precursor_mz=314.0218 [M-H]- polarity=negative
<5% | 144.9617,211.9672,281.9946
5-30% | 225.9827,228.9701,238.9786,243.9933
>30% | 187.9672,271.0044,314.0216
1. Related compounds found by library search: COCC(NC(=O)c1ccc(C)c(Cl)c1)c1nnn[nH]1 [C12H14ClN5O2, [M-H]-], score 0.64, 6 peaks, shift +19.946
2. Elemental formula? C11H11Cl2N5O2
3. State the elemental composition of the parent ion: C11H10Cl2N5O2-
4. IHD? 8
5. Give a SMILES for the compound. COCC(NC(=O)c1cc(Cl)cc(Cl)c1)c1nnn[nH]1
6. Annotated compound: 3,5-dichloro-N-[2-methoxy-1-(1H-1,2,3,4-tetrazol-5-yl)ethyl]benzamide
7. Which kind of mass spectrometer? Bruker timsTOF Pro 2
8. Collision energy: 20/40/60 eV combined
9. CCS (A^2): 182.7
